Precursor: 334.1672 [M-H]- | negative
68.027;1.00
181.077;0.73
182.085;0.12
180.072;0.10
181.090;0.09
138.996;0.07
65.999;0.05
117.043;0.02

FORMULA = C19H21N5O
FRAGMENTS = 182.085 C12H10N2-, 181.090 C13H11N-, 181.077 C12H9N2-, 68.027 C2H2N3-
SMILES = CN(c1ccccc1)c1ccccc1NC(=O)CCCn1cncn1
INSTRUMENT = Bruker timsTOF Pro 2
COLLISION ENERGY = 60 eV
CCS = 180.0
